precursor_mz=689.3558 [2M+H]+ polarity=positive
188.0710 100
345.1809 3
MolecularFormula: C19H24N2O4
Can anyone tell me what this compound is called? (cyclohexylcarbamoyl)methyl 4-(2-oxopyrrolidin-1-yl)benzoate
Give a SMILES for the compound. O=C(COC(=O)c1ccc(N2CCCC2=O)cc1)NC1CCCCC1
Instrument: Bruker timsTOF Pro 2
CE: 40 eV
Collision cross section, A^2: 261.9
